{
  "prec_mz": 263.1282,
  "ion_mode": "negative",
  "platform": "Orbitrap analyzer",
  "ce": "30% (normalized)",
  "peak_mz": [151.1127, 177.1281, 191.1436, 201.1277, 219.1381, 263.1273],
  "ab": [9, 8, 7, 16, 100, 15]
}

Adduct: [M-H]-
For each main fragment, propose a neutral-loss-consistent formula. 219.1381 C14H19O2-; 201.1277 C14H17O-; 191.1436 C13H19O-; 177.1281 C12H17O-
MolecularFormula: C15H20O4
RDB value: 6
Biosynthetic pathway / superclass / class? Terpenoids; Sesquiterpenoids; Germacrane sesquiterpenoids
Best-matching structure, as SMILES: CC1=C2CC3OC3(C)CCC3OC3(C)CC2OC1=O
